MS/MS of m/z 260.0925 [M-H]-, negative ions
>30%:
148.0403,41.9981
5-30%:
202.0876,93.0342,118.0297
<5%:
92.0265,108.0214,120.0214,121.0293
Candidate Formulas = C14H15NO4 (-1.3 ppm), C6H17ClFN5O3 (-2.4 ppm), C9H15F4NO3 (+3.7 ppm), C7H12FN7O3 (+4.6 ppm), C9H18F3NO2S (-4.8 ppm); 10 CHNOPSFCl formulas within 5 ppm
Formula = C14H15NO4
Precursor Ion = C14H14NO4-
Smiles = O=C(O)COc1ccc(C(=O)N2CC=CCC2)cc1
Instrument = Orbitrap ID-X
Collision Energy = NCE 60
